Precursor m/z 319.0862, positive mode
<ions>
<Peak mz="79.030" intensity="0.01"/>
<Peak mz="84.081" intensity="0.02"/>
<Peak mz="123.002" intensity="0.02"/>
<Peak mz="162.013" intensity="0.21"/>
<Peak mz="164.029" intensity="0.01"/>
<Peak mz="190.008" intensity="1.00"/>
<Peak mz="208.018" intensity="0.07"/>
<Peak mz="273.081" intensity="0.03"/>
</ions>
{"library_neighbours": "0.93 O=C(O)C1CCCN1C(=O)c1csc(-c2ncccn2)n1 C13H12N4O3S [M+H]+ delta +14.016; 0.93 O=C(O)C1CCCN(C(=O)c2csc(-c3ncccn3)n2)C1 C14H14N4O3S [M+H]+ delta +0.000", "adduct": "[M+H]+", "neutral_mass": "318.0787", "formula": "C14H14N4O3S", "diagnostic_ions": "84.081 = tetrahydropyridinium (piperidine type)", "smiles": "C1CCN(C(=O)c2csc(-c3ncccn3)n2)C(C(=O)O)C1", "instrument": "Bruker timsTOF Pro 2", "collision_energy": "40 eV", "ccs": "170.3"}
